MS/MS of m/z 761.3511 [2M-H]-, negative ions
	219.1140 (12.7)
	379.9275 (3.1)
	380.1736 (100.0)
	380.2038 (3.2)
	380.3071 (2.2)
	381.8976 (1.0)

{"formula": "C20H23N5O3", "fragments": "380.1736 C20H22N5O3-; 219.1140 C12H15N2O2-", "smiles": "COc1ccc(C(=O)N2CCN(C(=O)Nc3cnc(C4CC4)nc3)CC2)cc1", "instrument": "Bruker timsTOF Pro 2", "collision_energy": "40 eV", "ccs": "283.6"}
